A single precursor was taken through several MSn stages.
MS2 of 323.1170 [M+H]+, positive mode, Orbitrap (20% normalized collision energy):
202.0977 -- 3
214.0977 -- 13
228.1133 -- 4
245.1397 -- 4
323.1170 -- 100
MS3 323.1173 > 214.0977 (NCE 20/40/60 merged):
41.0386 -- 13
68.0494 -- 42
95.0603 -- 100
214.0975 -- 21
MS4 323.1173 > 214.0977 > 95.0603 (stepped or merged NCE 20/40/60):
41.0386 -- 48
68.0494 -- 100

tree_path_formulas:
C14H19N4O3S+ -(C2H7NO2S)-> C12H12N3O+
- Predicted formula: C14H18N4O3S
- Give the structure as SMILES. CS(=O)(=O)NCCn1nc(C2CC2)n(-c2ccccc2)c1=O
